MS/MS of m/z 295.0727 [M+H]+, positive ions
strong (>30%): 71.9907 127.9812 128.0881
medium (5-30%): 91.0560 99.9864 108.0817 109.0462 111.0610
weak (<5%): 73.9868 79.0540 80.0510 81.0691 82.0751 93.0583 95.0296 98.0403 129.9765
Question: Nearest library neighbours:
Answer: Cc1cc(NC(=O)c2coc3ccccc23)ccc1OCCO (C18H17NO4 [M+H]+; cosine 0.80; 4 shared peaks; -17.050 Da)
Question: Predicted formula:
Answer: C11H13F3N2O2S
Question: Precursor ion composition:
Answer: C11H14F3N2O2S+
Question: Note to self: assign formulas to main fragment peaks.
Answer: 128.0881 C7H11FN+, 127.9812 C4H2NO2S+, 111.0610 C7H8F+, 71.9907 C2H2NS+
Question: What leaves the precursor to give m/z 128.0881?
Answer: C4H3F2NO2S
Question: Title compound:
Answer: 4-[2,2-dimethyl-3-(trifluoromethyl)pyrrolidine-1-carbonyl]-2,3-dihydro-1,3-thiazol-2-one
Question: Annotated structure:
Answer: CC1(C)C(C(F)(F)F)CCN1C(=O)c1csc(=O)[nH]1
Question: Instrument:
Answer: Bruker timsTOF Pro 2
Question: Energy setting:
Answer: 60 eV
Question: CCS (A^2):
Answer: 155.2
